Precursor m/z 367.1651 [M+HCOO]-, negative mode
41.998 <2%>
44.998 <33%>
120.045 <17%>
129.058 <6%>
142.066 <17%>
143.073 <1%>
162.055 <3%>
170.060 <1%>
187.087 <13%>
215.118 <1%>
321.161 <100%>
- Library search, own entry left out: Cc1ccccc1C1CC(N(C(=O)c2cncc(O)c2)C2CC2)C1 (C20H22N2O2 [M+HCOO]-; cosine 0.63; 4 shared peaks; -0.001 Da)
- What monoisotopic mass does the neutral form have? 322.1681
- Suggest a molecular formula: C20H22N2O2
- Calculated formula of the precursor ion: C21H23N2O4-
- Diagnostic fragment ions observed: 41.998 = cyanate
- Can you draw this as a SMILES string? C(C)Oc1ccc(CNC(=O)CCc2cccc3[nH]ccc23)cc1
- State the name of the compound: N-[(4-ETHOXYPHENYL)METHYL]-3-(1H-INDOL-4-YL)PROPANAMIDE
- Which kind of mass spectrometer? Orbitrap ID-X
- CE: merged NCE 15/20/60
